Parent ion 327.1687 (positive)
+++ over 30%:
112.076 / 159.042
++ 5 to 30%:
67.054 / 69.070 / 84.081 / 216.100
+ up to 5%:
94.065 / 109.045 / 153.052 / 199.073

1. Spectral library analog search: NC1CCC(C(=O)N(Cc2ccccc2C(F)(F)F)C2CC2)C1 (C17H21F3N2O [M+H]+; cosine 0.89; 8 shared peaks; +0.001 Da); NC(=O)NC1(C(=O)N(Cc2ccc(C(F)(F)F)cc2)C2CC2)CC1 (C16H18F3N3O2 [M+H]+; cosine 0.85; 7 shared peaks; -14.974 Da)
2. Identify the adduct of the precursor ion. [M+H]+
3. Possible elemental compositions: C14H31ClN2S2 (-0.9 ppm), C17H21F3N2O (+2.5 ppm), C7H19F5N8O (+3.8 ppm), C11H23FN4O6 (+3.9 ppm), C14H28ClFN2OS (+5.9 ppm); 38 CHNOPSFCl formulas within 10 ppm
4. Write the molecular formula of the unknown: C17H21F3N2O
5. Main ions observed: 216.100 C11H13F3N+; 159.042 C8H6F3+; 112.076 C6H10NO+
6. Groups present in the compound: amide; primary amine; benzene ring; trifluoromethyl
7. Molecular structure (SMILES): NC1CCC(C(=O)N(Cc2ccc(C(F)(F)F)cc2)C2CC2)C1
8. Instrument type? Bruker timsTOF Pro 2
9. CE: 40 eV
10. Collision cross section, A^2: 179.0
